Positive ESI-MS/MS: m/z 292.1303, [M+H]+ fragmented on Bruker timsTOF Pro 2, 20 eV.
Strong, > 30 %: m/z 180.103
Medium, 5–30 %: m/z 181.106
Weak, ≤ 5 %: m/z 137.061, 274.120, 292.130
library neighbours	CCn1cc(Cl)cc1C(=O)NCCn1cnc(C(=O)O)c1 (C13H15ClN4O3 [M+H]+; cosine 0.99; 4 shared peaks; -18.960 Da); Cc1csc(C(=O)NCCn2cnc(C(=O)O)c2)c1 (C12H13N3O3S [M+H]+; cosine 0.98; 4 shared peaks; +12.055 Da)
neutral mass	291.1219
formula	C14H17N3O4
fragments	180.103 C10H14NO2+
rdbe	8
smiles	CC(C)c1ccoc1C(=O)NCCn1cnc(C(=O)O)c1
